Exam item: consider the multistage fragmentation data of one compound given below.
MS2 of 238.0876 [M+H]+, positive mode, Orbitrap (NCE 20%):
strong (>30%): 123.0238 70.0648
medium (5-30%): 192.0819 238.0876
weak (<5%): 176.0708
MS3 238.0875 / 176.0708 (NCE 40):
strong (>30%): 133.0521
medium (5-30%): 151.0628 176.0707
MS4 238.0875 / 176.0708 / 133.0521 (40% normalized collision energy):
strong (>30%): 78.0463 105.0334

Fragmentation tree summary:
C12H13FNO3+, minus C2H3FO gives C10H10NO2+, minus C2H3O gives C8H7NO+
1. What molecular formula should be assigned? C12H12FNO3
2. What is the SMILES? O=C(O)C1CCCN1C(=O)c1ccc(F)cc1
